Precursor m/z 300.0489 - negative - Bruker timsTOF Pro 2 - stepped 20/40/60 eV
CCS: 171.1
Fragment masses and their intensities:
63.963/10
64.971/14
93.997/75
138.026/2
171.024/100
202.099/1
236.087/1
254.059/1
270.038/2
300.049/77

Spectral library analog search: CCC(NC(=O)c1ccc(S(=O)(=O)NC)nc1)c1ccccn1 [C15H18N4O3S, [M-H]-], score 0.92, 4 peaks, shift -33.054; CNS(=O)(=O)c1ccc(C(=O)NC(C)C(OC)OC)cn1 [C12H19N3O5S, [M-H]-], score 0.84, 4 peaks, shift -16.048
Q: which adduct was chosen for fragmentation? [M-H]-
Candidate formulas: C13H10F3NO4 (-0.1 ppm), C11H15N3O3S2 (+2.3 ppm), C12H8FN7S (+5.3 ppm); 49 CHNOPSFCl formulas within 10 ppm
Best-fit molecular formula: C11H15N3O3S2
Fragment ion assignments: 171.024 C6H7N2O2S-, 93.997 CH4NO2S-, 64.971 HO2S-, 63.963 O2S-
SMILES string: CNS(=O)(=O)c1ccc(C(=O)NCC2CSC2)cn1
Known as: 6-(methylsulfamoyl)-N-[(thietan-3-yl)methyl]pyridine-3-carboxamide
